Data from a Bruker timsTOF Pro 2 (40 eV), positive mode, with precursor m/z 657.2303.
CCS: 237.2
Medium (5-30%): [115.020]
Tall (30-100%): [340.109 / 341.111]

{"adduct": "[2M+Na]+", "neutral_mass": "317.1198", "formula": "C16H19N3O2S", "smiles": "C=CCNC(=O)C(C)SCc1nc(-c2ccc(C)cc2)no1"}
